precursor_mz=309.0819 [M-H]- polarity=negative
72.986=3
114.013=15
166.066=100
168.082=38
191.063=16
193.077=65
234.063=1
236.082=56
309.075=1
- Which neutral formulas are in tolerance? C16H14N4OS (+1.1 ppm), C13H12F6N2 (-4.2 ppm), C10H17Cl2FN6 (+5.2 ppm), C12H20ClFN2O2S (-8.5 ppm), C7H17F3N4O4S (-9.9 ppm); 57 CHNOPSFCl formulas within 10 ppm
- Elemental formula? C16H14N4OS
- Can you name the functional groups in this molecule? amide; benzene ring; pyridine
- Proposed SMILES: Cc1nnc(NC(=O)c2c3c(nc4ccccc24)CCC3)s1
- MS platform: Bruker timsTOF Pro 2
- Energy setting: 60 eV
- Collision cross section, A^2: 175.7
